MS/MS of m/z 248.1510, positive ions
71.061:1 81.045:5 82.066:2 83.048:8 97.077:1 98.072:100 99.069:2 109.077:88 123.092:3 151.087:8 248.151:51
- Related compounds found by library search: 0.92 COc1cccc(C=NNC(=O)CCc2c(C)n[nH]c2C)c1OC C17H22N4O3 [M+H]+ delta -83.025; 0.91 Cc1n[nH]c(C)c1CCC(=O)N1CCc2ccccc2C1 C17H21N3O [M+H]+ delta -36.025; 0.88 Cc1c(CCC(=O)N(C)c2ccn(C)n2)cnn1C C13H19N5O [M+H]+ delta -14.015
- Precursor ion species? [M+H]+
- Candidate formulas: C12H17N5O (+1.7 ppm), C9H18FN5O2 (-3.0 ppm), C10H22N3O2P (-5.0 ppm), C11H21NO5 (+7.1 ppm); 7 CHNOPSFCl formulas within 10 ppm
- Formula: C12H17N5O
- Interpreted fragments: 151.087 C8H11N2O+, 109.077 C6H9N2+, 98.072 C4H8N3+
- Which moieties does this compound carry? amide, pyrazole
- Record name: 3-(1,5-dimethyl-1H-pyrazol-4-yl)-N-(1-methyl-1H-pyrazol-5-yl)propanamide
- Connectivity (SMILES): Cc1c(CCC(=O)Nc2ccnn2C)cnn1C
- Instrument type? Bruker timsTOF Pro 2
- Collision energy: 20/40/60 eV combined
- CCS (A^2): 160.2
